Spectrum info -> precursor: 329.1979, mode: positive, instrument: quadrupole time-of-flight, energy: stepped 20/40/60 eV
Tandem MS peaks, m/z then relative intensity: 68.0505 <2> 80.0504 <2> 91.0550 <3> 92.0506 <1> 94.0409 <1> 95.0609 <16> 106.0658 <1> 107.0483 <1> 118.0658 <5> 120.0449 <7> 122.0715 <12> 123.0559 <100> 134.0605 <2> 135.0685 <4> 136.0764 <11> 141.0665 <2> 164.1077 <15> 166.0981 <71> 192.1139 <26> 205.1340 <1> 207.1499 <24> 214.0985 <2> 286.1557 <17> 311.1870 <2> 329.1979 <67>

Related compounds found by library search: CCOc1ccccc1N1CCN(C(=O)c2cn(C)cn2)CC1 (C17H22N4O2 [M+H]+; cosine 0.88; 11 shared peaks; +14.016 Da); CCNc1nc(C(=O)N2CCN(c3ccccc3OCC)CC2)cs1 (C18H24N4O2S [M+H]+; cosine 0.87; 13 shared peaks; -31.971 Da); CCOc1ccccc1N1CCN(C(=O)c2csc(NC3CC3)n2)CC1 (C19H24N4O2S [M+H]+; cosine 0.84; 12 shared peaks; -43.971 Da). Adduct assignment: [M+H]+. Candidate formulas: C18H24N4O2 (+2.1 ppm), C15H28ClF3N2 (+4.0 ppm), C13H25ClN8 (+4.7 ppm), C12H26F2N4O4 (-4.8 ppm), C11H21FN10O (+6.8 ppm); 29 CHNOPSFCl formulas within 10 ppm. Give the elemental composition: C18H24N4O2. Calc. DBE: 9. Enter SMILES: CCOc1ccccc1N1CCN(C(=O)c2c[nH]c(CC)n2)CC1.
